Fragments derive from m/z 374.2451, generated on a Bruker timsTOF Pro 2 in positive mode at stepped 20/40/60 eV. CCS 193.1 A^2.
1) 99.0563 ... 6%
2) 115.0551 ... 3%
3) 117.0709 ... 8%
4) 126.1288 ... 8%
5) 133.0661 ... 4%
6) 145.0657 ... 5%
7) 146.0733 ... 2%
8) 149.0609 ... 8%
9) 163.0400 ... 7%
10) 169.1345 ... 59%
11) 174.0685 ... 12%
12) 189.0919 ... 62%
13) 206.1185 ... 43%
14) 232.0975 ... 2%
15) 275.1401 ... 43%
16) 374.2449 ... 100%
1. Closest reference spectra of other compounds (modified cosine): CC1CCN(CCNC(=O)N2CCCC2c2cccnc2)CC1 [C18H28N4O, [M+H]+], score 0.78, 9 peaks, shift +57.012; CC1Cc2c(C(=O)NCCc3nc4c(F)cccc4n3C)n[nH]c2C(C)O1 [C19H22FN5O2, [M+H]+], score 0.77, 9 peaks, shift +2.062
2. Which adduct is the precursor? [M+H]+
3. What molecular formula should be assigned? C21H31N3O3
4. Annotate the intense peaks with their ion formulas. 275.1401 C15H19N2O3+, 189.0919 C12H13O2+, 169.1345 C9H17N2O+
5. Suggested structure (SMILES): CC1CCN(CCNC(=O)N2CCCC2c2cccc3c2OCCO3)CC1
